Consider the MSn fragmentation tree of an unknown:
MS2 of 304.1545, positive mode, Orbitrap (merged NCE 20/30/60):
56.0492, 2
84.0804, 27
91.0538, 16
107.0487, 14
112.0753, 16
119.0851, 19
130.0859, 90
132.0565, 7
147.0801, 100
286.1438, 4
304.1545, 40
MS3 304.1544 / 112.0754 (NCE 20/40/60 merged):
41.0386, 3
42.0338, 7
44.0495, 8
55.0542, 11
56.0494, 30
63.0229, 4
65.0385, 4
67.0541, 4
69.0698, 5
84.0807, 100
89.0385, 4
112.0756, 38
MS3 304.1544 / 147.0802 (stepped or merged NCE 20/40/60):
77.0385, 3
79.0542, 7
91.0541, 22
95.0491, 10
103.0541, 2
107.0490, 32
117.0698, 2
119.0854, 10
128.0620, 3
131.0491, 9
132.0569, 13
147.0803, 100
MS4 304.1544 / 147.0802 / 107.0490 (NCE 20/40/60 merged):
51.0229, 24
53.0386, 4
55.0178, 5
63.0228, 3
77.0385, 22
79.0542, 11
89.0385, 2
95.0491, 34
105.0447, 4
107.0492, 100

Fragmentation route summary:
C17H22NO4+, minus C11H12O3 gives C6H10NO+
C17H22NO4+, minus C7H11NO3 gives C10H11O+, minus C3H4 gives C7H7O+
{"adduct": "[M+H]+", "formula": "C17H21NO4", "smiles": "O=C(O)C1CCCN(C(=O)C2CCCc3c(O)cccc32)C1"}
